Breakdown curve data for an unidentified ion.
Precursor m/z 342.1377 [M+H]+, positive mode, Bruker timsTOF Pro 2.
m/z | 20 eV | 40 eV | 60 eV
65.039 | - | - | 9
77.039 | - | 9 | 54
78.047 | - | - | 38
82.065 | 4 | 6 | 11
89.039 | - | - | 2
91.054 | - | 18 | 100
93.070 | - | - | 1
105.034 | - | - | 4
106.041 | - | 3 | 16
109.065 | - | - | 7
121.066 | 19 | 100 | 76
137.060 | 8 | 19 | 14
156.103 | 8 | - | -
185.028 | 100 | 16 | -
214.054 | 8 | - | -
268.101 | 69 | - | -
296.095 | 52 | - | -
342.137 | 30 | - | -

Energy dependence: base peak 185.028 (C8H9O3S+) at low CE -> 91.054 (C7H7+) at high CE.
formula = C16H23NO5S
smiles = CCOC(=O)C1CCN(S(=O)(=O)c2ccc(C)cc2OC)CC1
